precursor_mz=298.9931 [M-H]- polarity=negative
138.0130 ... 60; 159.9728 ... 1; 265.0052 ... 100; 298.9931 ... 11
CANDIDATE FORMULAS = C11H10Cl2N4S (+0.2 ppm), C7H11ClFN4O2PS (-3.0 ppm), C11H6F2N2O4S (-4.2 ppm), C16H6ClFO3 (+4.8 ppm); 37 CHNOPSFCl formulas within 5 ppm
FORMULA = C11H10Cl2N4S
FRAGMENTS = 265.0052 C11H7Cl2N4-, 138.0130 C5H4N3S-
SMILES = Cc1cc2n(n1)SC(Nc1cc(Cl)ccc1Cl)N2
NAME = N-(2,5-dichlorophenyl)-6-methyl-1,2-dihydropyrazolo[1,5-b][1,2,4]thiadiazol-2-amine
INSTRUMENT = Orbitrap ID-X
COLLISION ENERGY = NCE 15%
